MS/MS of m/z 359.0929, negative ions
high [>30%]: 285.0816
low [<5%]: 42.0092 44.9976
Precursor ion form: [M+HCOO]-
Which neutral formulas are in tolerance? C10H19FN2O6S (-0.3 ppm), C14H14N6OS (-0.9 ppm), C16H17F3OS (-1.7 ppm), C15H20Cl2N2O (-1.8 ppm), C11H23O6PS (-1.9 ppm); 30 CHNOPSFCl formulas within 5 ppm
Candidate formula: C14H14N6OS
SMILES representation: Cc1sc(-n2cnnn2)c(C(=O)NCc2ccccn2)c1C
Instrument: Orbitrap ID-X
CE: NCE 15
